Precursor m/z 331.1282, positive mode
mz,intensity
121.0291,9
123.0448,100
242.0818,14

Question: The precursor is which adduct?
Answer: [M+H]+
Question: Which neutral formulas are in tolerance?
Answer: C9H22N4O7S (0.0 ppm), C17H18N2O5 (-2.0 ppm), C18H14N6O (-6.0 ppm), C18H16F2N2O2 (+8.9 ppm); 62 CHNOPSFCl formulas within 10 ppm
Question: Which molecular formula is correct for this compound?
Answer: C17H18N2O5
Question: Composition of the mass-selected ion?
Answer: C17H19N2O5+
Question: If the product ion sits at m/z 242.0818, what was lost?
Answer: C3H7NO2
Question: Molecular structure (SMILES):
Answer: Cc1cc(C)c(C(=O)Nc2ccc(C(=O)NCCC(=O)O)cc2)o1
Question: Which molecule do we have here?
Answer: 3-{[4-(3,5-dimethylfuran-2-amido)phenyl]formamido}propanoic acid
Question: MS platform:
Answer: Bruker timsTOF Pro 2
Question: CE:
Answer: 40 eV
Question: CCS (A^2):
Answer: 187.6
